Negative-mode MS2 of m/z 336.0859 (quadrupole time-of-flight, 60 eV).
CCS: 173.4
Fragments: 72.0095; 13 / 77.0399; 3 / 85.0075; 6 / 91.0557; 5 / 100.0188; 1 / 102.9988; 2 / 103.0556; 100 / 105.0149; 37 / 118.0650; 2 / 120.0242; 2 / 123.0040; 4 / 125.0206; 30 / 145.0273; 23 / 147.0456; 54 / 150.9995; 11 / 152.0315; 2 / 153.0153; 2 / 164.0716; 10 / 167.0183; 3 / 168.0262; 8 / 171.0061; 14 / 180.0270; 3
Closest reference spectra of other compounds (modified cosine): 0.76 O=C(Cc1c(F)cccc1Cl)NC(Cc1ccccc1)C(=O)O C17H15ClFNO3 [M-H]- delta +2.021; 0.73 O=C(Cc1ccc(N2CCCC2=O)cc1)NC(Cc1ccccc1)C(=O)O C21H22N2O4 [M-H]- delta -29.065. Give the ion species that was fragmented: [M-H]-. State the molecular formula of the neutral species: C17H14F3NO3. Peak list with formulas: 147.0456 C9H7O2-, 145.0273 C7H4F3-, 125.0206 C7H3F2-, 105.0149 C7H2F-, 103.0556 C8H7-. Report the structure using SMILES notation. O=C(Cc1cc(F)c(F)cc1F)NC(Cc1ccccc1)C(=O)O.
